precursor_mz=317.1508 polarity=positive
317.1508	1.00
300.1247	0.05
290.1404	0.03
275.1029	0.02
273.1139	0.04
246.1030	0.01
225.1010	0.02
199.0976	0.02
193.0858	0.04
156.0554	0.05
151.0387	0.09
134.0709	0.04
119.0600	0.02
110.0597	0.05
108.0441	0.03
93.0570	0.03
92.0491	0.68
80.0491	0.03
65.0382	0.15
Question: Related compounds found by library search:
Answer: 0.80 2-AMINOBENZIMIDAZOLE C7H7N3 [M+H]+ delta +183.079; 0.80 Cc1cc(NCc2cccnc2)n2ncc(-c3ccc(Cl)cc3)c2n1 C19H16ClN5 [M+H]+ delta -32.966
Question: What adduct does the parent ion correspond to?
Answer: [M+H]+
Question: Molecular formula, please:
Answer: C18H16N6
Question: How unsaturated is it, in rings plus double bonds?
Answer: 14
Question: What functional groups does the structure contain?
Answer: benzene ring; pyridine; pyrazole; pyrimidine
Question: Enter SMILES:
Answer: c1ccc(-n2ncc3c(NCc4cccnc4)ncnc32)cc1C
Question: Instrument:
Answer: Orbitrap ID-X
Question: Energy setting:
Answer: stepped or merged NCE 20/30/45/60
